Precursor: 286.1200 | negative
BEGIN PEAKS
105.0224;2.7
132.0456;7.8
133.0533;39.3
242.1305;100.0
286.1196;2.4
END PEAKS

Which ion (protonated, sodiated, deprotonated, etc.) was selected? [M-H]-. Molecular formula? C15H17N3O3. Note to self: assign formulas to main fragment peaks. 242.1305 C14H16N3O-; 133.0533 C8H7NO-; 132.0456 C8H6NO-. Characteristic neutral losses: CO2 (carbon dioxide) to 242.1305. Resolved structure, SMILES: Cc1cc(CN2CCOc3c(C(=O)O)cccc32)n(C)n1. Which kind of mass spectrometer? Bruker timsTOF Pro 2. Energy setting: stepped 20/40/60 eV. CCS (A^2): 180.3.
